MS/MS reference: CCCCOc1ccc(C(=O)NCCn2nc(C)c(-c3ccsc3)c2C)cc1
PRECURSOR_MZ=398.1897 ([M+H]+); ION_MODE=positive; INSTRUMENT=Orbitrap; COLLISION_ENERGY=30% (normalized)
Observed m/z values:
30-100%: [220.1332; 177.0909]
5-30%: [398.1895; 121.0283; 164.0704]
0-5%: [205.0795]
